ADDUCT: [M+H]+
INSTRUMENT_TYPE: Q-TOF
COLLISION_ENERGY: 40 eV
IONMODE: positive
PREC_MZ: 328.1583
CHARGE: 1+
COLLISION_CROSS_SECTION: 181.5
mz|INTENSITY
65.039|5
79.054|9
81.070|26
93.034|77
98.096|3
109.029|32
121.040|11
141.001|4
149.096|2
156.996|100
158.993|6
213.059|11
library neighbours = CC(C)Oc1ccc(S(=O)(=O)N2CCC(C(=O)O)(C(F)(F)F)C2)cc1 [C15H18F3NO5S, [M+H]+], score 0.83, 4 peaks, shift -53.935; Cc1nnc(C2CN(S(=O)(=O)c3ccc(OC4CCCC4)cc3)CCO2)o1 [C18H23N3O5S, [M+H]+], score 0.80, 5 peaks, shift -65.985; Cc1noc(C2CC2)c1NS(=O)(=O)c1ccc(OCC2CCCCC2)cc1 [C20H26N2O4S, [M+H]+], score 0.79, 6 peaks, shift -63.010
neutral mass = 327.1504
formula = C16H25NO4S
precursor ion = C16H26NO4S+
smiles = CC(C)COc1ccc(S(=O)(=O)NC2CCC(CO)C2)cc1
